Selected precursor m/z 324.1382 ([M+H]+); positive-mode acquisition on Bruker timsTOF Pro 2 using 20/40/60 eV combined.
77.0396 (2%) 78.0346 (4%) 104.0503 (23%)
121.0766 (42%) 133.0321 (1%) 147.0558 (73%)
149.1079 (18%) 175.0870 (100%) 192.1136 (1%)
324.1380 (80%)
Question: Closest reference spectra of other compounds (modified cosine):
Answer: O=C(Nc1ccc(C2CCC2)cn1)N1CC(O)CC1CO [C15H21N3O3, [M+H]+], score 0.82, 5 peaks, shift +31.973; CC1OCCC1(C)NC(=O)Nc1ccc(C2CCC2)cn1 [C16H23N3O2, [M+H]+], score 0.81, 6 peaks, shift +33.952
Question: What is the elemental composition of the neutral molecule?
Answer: C15H21N3O3S
Question: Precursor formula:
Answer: C15H22N3O3S+
Question: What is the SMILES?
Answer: CC1(NC(=O)Nc2ccc(C3CCC3)cn2)CCS(=O)(=O)C1
